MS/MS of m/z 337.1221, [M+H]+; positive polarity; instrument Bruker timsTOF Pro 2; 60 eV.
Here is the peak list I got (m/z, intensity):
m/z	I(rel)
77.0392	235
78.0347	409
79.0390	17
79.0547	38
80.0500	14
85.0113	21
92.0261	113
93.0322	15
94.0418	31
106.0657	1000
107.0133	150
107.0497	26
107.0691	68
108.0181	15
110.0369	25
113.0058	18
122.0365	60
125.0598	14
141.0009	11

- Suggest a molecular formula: C16H20N2O4S
- Annotated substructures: methoxy; sulfonamide; benzene ring; pyridine
- Resolved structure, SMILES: COc1cccc(OC)c1S(=O)(=O)N(C)C(C)c1ccccn1
